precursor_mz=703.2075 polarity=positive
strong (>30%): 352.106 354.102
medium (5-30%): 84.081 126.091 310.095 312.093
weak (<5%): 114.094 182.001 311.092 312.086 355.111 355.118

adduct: [2M+H]+
formula: C16H18ClN3O4
fragments: 352.106 C16H19ClN3O4+, 310.095 C14H17ClN3O3+, 84.081 C5H10N+
name: N-(1-acetylpiperidin-4-yl)-2-(6-chloro-2-oxo-2,3-dihydro-1,3-benzoxazol-3-yl)acetamide
smiles: CC(=O)N1CCC(NC(=O)Cn2c(=O)oc3cc(Cl)ccc32)CC1
instrument: Bruker timsTOF Pro 2
collision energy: stepped 20/40/60 eV
ccs: 248.9
